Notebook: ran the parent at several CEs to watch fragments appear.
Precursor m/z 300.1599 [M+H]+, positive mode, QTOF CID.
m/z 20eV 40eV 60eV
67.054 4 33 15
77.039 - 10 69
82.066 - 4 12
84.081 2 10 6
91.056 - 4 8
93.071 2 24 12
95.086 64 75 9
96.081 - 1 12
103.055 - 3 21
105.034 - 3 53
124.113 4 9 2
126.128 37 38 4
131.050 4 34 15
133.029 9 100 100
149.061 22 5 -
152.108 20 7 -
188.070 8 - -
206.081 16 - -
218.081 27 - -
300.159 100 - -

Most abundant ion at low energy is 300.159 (C18H22NO3+); at high energy it is 133.029 (C8H5O2+).
fragments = 218.081 C12H12NO3+; 206.081 C11H12NO3+; 152.108 C9H14NO+; 149.061 C9H9O2+; 133.029 C8H5O2+; 131.050 C9H7O+; 126.128 C8H16N+; 105.034 C7H5O+
formula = C18H21NO3
smiles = CN(C(=O)CC1OC(=O)c2ccccc21)C(C1CC1)C1CC1
name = N-(dicyclopropylmethyl)-N-methyl-2-(3-oxo-1,3-dihydro-2-benzofuran-1-yl)acetamide
